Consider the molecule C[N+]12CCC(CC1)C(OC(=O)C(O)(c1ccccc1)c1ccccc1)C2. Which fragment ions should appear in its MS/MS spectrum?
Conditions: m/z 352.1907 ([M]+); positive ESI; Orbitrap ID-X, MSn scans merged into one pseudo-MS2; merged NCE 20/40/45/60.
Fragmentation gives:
peak_mz & abundance \\
42.034 & 21 \\
44.049 & 32 \\
55.054 & 35 \\
58.065 & 24 \\
70.065 & 85 \\
79.054 & 21 \\
96.081 & 74 \\
98.096 & 21 \\
124.112 & 58 \\
142.122 & 1000 \\
352.190 & 99 \\
